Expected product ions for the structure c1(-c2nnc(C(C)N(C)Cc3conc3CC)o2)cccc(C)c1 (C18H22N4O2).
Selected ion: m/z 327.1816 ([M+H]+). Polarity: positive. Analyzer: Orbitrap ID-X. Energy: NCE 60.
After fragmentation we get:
54.0336 -> I=0.52 "C3H4N+"
58.0649 -> I=0.76 "C3H8N+"
82.0284 -> I=1.00 "C4H4NO+"
